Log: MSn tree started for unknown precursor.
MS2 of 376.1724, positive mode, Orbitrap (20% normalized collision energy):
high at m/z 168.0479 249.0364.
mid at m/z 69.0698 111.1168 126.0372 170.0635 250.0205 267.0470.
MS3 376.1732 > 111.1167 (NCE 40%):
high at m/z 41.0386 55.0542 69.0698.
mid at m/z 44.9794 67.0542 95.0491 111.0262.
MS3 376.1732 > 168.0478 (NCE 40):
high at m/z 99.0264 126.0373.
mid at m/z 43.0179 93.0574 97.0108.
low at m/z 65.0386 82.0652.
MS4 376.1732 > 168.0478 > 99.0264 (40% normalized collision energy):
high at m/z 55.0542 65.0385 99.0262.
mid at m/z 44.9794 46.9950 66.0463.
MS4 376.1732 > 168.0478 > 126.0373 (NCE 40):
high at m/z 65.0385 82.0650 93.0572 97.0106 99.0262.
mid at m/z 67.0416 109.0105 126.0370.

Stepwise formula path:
C16H30N3O3S2+ -(C8H15N3O3S2)-> C8H15+
C16H30N3O3S2+ -(C8H20N2O2S)-> C8H10NOS+ -(C3H3NO)-> C5H7S+
C16H30N3O3S2+ -(C8H20N2O2S)-> C8H10NOS+ -(C2H2O)-> C6H8NS+
adduct	[M+NH4]+
formula	C16H26N2O3S2
smiles	CC(=O)NCCc1ccc(S(=O)(=O)NC2CCCCCCC2)s1
